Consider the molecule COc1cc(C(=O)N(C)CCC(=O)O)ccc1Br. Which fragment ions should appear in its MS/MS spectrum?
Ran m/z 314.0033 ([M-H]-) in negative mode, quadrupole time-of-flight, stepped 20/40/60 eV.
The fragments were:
[241.9822, 100] <C9H9BrNO2->,[78.9194, 68] <Br->,[184.9606, 12] <C7H6BrO->,[314.0032, 12] <C12H13BrNO4->
CCS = 163.6
